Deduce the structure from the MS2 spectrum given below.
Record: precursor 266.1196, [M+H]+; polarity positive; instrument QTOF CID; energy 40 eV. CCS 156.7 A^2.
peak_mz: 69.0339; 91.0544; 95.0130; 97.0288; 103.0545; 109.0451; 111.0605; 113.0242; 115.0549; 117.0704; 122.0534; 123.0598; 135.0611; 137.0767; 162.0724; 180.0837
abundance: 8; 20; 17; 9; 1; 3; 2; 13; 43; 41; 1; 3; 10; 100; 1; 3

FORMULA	C14H16FNO3
SMILES	Cc1cc(F)ccc1CCNC(=O)C1(C(=O)O)CC1
